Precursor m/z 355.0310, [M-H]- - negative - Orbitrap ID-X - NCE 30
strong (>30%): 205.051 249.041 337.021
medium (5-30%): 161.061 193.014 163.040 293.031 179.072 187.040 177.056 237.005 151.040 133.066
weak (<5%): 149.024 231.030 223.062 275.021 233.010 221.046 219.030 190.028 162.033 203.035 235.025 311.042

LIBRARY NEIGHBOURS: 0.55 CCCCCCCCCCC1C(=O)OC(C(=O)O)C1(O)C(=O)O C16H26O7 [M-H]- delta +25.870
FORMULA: C14H12O11
FRAGMENTS: 337.021 C14H9O10-, 293.031 C13H9O8-, 249.041 C12H9O6-, 237.005 C10H5O7-, 193.014 C9H5O5-, 163.040 C9H7O3-, 151.040 C8H7O3-, 149.024 C8H5O3-
NEUTRAL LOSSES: H2O (water) to 337.021
SMILES: c1(O)cc2c(c(O)c1O)C(C(CC(=O)O)C(=O)O)C(C(=O)O)OC2=O
NAME: (2R)-2-[(3S)-3-carboxy-5,6,7-trihydroxy-1-oxo-3,4-dihydro-1H-2-benzopyran-4-yl]butanedioic acid
MAIN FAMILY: Phyllanthaceae
